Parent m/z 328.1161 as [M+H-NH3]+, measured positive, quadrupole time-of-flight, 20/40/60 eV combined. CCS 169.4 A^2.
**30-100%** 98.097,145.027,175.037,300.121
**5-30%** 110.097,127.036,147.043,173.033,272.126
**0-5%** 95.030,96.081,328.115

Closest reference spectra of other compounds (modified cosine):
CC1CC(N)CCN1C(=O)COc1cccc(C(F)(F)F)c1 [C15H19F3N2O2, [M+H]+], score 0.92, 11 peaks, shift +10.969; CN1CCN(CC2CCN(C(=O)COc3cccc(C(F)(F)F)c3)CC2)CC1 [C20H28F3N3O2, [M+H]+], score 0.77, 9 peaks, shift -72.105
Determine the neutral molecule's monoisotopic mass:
344.1348
Give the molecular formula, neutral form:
C16H19F3N2O3
Annotate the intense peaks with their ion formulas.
300.121 C15H17F3NO2+, 145.027 C7H4F3+, 98.097 C6H12N+
Structure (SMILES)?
CN(C(=O)COc1cccc(C(F)(F)F)c1)C1(C(N)=O)CCCC1
